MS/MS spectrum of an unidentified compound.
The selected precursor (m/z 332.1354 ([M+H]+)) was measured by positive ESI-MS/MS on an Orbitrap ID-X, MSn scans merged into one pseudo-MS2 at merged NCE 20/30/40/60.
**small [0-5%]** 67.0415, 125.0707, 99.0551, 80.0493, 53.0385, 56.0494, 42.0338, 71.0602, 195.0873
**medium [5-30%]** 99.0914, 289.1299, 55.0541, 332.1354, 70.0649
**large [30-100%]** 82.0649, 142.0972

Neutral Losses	CHNO (isocyanic acid) to 289.1299
Formula	C15H17N5O4
Smiles	NC(=O)NC1CCN(Cc2nc(-c3ccc4c(c3)OCO4)no2)C1
